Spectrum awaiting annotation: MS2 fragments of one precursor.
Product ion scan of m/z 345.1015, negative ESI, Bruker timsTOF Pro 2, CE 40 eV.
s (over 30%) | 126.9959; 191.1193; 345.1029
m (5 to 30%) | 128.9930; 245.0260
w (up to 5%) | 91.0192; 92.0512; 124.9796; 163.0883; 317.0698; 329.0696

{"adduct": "[M-H]-", "neutral_losses": "C2H4 (ethylene) to 317.0698", "formula": "C18H19ClN2O3", "smiles": "CCN(CC)C(=O)c1cccc(NC(=O)c2cc(Cl)ccc2O)c1"}
